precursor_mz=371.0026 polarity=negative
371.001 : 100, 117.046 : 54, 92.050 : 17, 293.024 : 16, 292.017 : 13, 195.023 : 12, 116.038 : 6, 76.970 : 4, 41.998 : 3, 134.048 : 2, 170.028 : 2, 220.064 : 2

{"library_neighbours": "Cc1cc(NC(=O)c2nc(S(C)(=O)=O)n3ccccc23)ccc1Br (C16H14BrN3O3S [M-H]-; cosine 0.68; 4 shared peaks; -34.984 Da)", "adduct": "[M-H]-", "neutral_mass": "372.0102", "candidate_formulas": "C16H11F3O3S2 (-0.8 ppm), C15H14Cl2N2O3S (-0.9 ppm), C10H10F6O6S (-0.9 ppm), C13H9F5O5S (+2.1 ppm), C16H6ClF5N2O (+2.7 ppm); 97 CHNOPSFCl formulas within 5 ppm", "formula": "C15H14Cl2N2O3S", "diagnostic_ions": "41.998 = cyanate", "groups": "amide; aniline nitrogen; sulfonamide; benzene ring; aryl chloride", "smiles": "CS(=O)(=O)Nc1ccc(C(=O)NCc2ccc(Cl)cc2Cl)cc1", "instrument": "Orbitrap ID-X, MSn scans merged into one pseudo-MS2", "collision_energy": "merged NCE 20/40/45/60"}
